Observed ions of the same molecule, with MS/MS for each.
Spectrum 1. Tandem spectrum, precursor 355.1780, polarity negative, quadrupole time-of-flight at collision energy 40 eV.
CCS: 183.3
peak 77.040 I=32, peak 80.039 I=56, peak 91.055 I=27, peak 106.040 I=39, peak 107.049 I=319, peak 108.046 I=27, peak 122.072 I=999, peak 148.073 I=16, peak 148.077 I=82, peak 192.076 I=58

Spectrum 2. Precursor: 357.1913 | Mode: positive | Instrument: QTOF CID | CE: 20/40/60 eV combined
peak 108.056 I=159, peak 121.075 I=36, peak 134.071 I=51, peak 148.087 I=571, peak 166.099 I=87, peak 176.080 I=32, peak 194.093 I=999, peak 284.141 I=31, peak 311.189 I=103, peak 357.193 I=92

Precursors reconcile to 356.1853 from 355.1780 as [M-H]-, 356.1840 from 357.1913 as [M+H]+.
Formula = C19H24N4O3
Fragments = from the [M+H]+ precursor, 311.189 C18H23N4O+; 194.093 C9H12N3O2+; 166.099 C8H12N3O+; 148.087 C8H10N3+; 108.056 C5H6N3+
Smiles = c1nn(C)cc1N1C(C(=O)O)CCC1C(=O)N(CC)Cc1ccccc1
